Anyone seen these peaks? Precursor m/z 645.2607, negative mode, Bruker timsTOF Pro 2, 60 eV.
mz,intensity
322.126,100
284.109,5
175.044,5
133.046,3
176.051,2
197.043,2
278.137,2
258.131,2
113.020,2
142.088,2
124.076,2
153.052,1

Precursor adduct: [2M-H]-
Neutral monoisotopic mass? 323.1333
Determine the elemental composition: C17H19F2NO3
Main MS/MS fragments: 322.126 C17H18F2NO3-, 284.109 C17H15FNO2-, 133.046 C9H6F-
functional_groups: carboxylic acid, amide, benzene ring, aryl fluoride
Any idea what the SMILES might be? Fc1cccc(C2CC2C(=O)NC2CCC(C(=O)O)CC2)c1F
